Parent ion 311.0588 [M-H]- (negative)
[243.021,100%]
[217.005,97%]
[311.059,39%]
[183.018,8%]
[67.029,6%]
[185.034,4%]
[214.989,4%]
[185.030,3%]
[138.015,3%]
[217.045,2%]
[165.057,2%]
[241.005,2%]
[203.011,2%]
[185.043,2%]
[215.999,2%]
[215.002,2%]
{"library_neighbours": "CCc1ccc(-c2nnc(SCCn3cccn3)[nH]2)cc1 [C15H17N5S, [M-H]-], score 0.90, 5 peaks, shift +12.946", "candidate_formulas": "C16H13N2O3P (-1.0 ppm), C13H11F3N4S (+1.4 ppm), C9H11F3N4O5 (-6.7 ppm), C12H19Cl2FN2S (+9.8 ppm); 72 CHNOPSFCl formulas within 10 ppm", "formula": "C13H11F3N4S", "smiles": "Cc1cc(C(F)(F)F)c(C#N)c(SCCn2ccnc2)n1", "instrument": "Bruker timsTOF Pro 2", "collision_energy": "20/40/60 eV combined", "ccs": "162.9"}
